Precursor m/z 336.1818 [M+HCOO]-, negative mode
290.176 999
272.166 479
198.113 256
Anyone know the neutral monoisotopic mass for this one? 291.1834. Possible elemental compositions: C17H25NO3 (+0.5 ppm), C15H27F2NS (+1.3 ppm), C12H26ClN5O (+3.5 ppm); 10 CHNOPSFCl formulas within 10 ppm. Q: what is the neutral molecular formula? C17H25NO3. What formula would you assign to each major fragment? 290.176 C17H24NO3-; 272.166 C17H22NO2-; 198.113 C10H16NO3-. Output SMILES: CC(C)(C)OC1CC(NC(=O)C(O)Cc2ccccc2)C1. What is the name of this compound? (2S)-N-[3-(tert-butoxy)cyclobutyl]-2-hydroxy-3-phenylpropanamide. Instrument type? Bruker timsTOF Pro 2. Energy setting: 20 eV. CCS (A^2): 186.5.
